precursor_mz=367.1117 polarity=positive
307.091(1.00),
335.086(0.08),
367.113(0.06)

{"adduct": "[M+H]+", "formula": "C20H18N2O3S", "fragments": "335.086 C19H15N2O2S+, 307.091 C18H15N2OS+", "smiles": "c1(C(OC)C(=O)Nc2nc(-c3ccc4c(c3)COC4)cs2)ccccc1", "instrument": "Bruker timsTOF Pro 2", "collision_energy": "20 eV", "ccs": "194.7"}
